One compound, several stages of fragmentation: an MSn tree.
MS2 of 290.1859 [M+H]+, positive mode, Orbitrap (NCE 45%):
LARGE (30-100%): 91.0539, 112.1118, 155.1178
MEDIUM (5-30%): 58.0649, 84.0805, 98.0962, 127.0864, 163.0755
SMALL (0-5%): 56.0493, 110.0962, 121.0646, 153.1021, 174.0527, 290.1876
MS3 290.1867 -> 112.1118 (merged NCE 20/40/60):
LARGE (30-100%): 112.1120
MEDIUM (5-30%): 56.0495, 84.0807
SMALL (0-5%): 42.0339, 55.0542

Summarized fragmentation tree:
C16H24N3O2+ -(C9H10N2O2)-> C7H14N+
FORMULA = C16H23N3O2
SMILES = CCN1CCCC1CNC(=O)C(=O)NCc1ccccc1
